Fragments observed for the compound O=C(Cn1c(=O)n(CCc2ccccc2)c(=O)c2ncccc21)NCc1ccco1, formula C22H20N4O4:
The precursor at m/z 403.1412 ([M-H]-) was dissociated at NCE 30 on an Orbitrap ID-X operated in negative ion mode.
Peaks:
ABUNDANT [> 30 %]: 280.109; 266.093; 256.073
LESS ABUNDANT [5–30 %]: 306.088; 176.046; 162.030; 133.040; 41.998
